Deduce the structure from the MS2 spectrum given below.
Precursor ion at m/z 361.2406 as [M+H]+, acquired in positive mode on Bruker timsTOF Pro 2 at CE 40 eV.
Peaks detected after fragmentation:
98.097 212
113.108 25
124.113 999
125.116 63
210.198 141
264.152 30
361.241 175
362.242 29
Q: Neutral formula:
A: C20H29FN4O
Q: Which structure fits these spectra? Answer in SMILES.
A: CN1C2CCC1CC(N1CCN(C(=O)NCc3cccc(F)c3)CC1)C2
Q: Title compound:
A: N-[(3-fluorophenyl)methyl]-4-{8-methyl-8-azabicyclo[3.2.1]octan-3-yl}piperazine-1-carboxamide
